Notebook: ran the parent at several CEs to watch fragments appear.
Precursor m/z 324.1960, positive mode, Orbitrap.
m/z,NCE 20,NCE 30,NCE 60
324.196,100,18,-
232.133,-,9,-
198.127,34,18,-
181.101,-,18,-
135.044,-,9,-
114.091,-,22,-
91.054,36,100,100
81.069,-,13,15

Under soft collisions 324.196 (C21H26NO2+) leads; under hard collisions 91.054 (C7H7+) leads.
1. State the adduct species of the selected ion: [M+H]+
2. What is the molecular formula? C21H25NO2
3. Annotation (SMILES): O=C(O)C1CCC(N(Cc2ccccc2)Cc2ccccc2)CC1
